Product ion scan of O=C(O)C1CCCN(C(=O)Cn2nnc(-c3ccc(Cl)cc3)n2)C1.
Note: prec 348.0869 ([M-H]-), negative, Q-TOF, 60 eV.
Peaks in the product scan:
(111.0026;2), (128.0720;100), (139.0877;9), (151.0072;36), (179.0099;4)
Ion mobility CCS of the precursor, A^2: 189.2
